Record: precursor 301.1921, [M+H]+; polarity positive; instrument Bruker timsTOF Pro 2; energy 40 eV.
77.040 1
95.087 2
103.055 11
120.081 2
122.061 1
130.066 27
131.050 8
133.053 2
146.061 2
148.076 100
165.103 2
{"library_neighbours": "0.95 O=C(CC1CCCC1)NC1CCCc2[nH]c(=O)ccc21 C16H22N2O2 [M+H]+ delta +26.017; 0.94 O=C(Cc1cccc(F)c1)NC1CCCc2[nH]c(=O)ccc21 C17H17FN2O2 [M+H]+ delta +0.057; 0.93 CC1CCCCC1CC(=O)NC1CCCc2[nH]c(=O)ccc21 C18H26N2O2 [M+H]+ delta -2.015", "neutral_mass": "300.1838", "formula": "C18H24N2O2", "groups": "amide, pyridine", "smiles": "O=C(CC(C1CC1)C1CC1)NC1CCCc2[nH]c(=O)ccc21"}
